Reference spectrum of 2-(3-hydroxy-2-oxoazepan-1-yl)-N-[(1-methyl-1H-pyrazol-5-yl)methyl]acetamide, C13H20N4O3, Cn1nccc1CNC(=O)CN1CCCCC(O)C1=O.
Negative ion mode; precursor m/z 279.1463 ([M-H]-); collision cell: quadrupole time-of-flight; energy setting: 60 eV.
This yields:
81.047 100 C4H5N2-
82.017 6 C3H2N2O-
83.025 16 C3H3N2O-
93.047 8 C5H5N2-
98.062 29 C5H8NO-
100.076 7 C5H10NO-
105.033 17 C7H5O-
108.032 3 C5H4N2O-
110.061 3 C6H8NO-
121.042 3 C6H5N2O-
122.060 8 C7H8NO-
128.071 6 C6H10NO2-
